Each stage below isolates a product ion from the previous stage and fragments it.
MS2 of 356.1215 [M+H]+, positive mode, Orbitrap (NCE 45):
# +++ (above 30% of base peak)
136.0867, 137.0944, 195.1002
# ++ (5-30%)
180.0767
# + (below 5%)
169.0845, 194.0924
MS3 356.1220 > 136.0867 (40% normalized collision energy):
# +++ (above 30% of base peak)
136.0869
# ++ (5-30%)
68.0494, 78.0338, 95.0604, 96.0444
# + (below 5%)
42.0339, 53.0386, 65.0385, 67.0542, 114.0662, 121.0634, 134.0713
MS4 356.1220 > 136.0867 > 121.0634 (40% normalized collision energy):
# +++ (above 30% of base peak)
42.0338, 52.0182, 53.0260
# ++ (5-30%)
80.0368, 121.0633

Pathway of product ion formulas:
C16H17F3N3O3+ -(C9H7F3O3)-> C7H10N3+ -(CH3)-> C6H7N3+
Predicted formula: C16H16F3N3O3
Report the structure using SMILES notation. COC(=O)C1CCc2nnc(COc3cccc(C(F)(F)F)c3)n2C1
